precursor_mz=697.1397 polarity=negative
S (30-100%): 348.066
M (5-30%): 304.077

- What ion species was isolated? [2M-H]-
- What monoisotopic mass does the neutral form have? 349.0732
- Elemental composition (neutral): C15H15N3O5S
- Instrument: Bruker timsTOF Pro 2
- CE: 20 eV
- CCS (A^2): 233.0
